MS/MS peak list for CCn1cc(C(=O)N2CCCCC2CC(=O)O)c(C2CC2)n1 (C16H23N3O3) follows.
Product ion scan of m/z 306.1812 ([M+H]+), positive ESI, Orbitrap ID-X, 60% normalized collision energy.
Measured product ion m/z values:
peak	peak_mz	int (%)
1	80.0491	100
2	91.0539	10
3	107.0600	81
4	108.0439	13
5	108.0804	17
6	135.0549	94
7	135.0912	79
8	163.0861	71
